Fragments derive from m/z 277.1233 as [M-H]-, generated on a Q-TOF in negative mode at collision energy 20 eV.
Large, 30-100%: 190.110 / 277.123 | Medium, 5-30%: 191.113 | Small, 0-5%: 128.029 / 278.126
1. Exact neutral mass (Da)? 278.1314
2. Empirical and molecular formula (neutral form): C12H18N6S
3. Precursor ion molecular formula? C12H17N6S-
4. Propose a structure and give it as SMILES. CCc1nsc(NCCc2nnc3n2CCCC3)n1
